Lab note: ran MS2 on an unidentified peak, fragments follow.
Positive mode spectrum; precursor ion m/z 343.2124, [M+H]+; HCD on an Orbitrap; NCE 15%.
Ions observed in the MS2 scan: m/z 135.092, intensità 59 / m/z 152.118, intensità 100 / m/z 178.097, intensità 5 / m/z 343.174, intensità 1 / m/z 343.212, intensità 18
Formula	C19H26N4O2
Smiles	CCCCOc1ccc(NC(=O)NCc2cc(C3CC3)n(C)n2)cc1
